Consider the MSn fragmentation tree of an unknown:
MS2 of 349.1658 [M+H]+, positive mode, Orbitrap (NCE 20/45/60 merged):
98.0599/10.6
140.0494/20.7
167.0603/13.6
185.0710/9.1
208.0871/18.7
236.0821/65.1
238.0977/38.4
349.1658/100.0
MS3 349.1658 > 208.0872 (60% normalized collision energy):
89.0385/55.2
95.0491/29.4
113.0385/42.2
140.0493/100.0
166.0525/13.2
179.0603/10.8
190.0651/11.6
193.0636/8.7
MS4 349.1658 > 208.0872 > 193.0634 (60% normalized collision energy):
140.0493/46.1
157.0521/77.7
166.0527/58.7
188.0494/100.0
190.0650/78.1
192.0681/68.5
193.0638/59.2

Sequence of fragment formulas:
C20H21N4O2+ -(C7H11NO2)-> C13H10N3+ -(CH3)-> C12H7N3+
Neutral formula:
C20H20N4O2
Enter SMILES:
Cc1nn(-c2ccccc2)c2ncc(C(=O)N3CCOCC34CC4)cc12
